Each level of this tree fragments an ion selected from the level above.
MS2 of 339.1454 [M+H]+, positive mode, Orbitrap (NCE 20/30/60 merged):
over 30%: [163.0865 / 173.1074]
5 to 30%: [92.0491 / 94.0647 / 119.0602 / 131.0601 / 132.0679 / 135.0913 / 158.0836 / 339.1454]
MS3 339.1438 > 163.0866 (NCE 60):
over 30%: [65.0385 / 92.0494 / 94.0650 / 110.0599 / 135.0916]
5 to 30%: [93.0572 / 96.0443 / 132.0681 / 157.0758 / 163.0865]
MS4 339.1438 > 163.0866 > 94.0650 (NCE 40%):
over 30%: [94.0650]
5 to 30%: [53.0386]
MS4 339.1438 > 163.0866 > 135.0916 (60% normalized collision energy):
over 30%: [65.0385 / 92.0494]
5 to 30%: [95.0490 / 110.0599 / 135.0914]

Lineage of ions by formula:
C18H19N4O3+ -(C9H8N2O2)-> C9H11N2O+ -(CO)-> C8H11N2+
{"formula": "C18H18N4O3", "smiles": "CC(C)C(NC(=O)c1ccc(C(=O)O)cn1)c1nc2ccccc2[nH]1"}
